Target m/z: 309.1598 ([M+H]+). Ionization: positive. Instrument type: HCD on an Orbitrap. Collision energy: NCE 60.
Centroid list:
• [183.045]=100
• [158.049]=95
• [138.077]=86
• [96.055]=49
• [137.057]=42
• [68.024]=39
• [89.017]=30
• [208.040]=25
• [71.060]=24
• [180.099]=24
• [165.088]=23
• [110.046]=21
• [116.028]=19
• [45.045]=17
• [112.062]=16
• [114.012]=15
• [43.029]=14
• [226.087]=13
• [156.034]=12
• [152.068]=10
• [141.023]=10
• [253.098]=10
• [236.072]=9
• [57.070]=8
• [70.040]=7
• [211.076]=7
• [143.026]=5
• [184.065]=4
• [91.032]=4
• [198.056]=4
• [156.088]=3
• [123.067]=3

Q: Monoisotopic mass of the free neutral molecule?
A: 308.1532
Q: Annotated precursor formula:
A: C12H21N8S+
Q: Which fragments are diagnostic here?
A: 57.070 = butyl cation
Q: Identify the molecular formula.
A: C12H20N8S
Q: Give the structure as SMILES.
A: CCNc1nc(NC(C)(C)C)nc(-n2cnc(SC)n2)n1
Q: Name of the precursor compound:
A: N2-TERT-BUTYL-N4-ETHYL-6-[3-(METHYLSULFANYL)-1H-1,2,4-TRIAZOL-1-YL]-1,3,5-TRIAZINE-2,4-DIAMINE
